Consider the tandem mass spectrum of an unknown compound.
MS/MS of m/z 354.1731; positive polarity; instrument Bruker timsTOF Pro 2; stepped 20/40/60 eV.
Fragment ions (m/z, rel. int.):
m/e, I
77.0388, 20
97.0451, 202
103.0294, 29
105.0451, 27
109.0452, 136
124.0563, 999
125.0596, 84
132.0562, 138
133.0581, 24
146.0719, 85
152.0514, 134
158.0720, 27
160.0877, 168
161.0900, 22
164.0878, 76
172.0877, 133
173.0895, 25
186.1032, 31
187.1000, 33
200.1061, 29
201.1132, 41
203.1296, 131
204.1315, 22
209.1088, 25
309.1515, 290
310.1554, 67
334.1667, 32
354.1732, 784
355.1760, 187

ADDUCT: [M+H]+
FORMULA: C19H20FN5O
SMILES: N#Cc1cccnc1N1CCCN(C(C(N)=O)c2ccc(F)cc2)CC1
NAME: 2-[4-(3-cyanopyridin-2-yl)-1,4-diazepan-1-yl]-2-(4-fluorophenyl)acetamide
